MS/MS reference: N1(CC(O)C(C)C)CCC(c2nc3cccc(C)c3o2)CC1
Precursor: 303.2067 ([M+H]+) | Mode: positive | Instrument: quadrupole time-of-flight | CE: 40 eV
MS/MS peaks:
186.0922|100 200.1079|59 96.0815|55 285.1973|45 174.0921|40 229.1340|28 108.0814|27 243.1504|23 152.1439|23 168.1387|14 148.1127|13 110.0973|13
CCS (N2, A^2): 174.9
